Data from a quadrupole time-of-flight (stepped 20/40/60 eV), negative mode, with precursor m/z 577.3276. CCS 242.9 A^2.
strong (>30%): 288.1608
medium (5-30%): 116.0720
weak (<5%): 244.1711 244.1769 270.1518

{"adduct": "[2M-H]-", "formula": "C17H23NO3", "precursor_ion": "C34H45N2O6-", "fragments": "288.1608 C17H22NO3-, 270.1518 C17H20NO2-, 244.1711 C16H22NO-, 116.0720 C5H10NO2-", "rdbe": "7", "name": "4-[2-(3-phenylcyclobutyl)acetamido]pentanoic acid", "smiles": "CC(CCC(=O)O)NC(=O)CC1CC(c2ccccc2)C1"}
